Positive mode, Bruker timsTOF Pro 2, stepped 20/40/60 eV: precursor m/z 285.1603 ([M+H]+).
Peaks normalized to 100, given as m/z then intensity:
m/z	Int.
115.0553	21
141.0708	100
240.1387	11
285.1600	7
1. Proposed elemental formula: C17H20N2O2
2. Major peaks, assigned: 240.1387 C16H18NO+, 141.0708 C11H9+
3. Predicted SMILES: COC1CC(C(N)=O)N(Cc2ccc3ccccc3c2)C1
